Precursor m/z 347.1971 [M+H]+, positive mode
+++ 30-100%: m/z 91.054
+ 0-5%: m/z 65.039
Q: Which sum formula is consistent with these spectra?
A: C19H26N2O4
Q: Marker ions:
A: 91.054 = benzyl/tropylium
Q: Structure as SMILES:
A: O=C(NC1(CO)CCOCC1)C1CCC(=O)N(Cc2ccccc2)C1
Q: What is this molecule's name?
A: 1-benzyl-N-[4-(hydroxymethyl)oxan-4-yl]-6-oxopiperidine-3-carboxamide
Q: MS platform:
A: Bruker timsTOF Pro 2
Q: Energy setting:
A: 60 eV
Q: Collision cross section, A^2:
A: 184.4
